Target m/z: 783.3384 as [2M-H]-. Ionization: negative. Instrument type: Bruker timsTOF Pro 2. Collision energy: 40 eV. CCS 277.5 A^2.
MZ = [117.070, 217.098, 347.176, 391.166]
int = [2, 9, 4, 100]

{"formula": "C23H24N2O4", "precursor_ion": "C46H47N4O8-", "smiles": "CCC(=O)N1CCc2cc(C(=O)N3CC(C(=O)O)C(c4ccccc4)C3)ccc21"}
